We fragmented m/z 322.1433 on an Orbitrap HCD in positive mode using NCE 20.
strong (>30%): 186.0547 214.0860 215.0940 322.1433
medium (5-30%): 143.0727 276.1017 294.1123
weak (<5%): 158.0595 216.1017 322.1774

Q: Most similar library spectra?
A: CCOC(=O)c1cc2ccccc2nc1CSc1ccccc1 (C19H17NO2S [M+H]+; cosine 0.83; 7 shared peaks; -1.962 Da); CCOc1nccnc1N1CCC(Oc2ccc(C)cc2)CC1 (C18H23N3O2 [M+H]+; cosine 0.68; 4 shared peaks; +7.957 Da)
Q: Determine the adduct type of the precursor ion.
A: [M+H]+
Q: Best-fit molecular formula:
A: C20H19NO3
Q: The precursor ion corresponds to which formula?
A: C20H20NO3+
Q: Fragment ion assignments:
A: 215.0940 C13H13NO2+, 214.0860 C13H12NO2+, 186.0547 C11H8NO2+
Q: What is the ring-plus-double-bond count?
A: 12
Q: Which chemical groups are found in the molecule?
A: ester, benzene ring, pyridine
Q: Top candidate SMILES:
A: CCOC(=O)c1cc2ccccc2nc1COc1ccccc1C
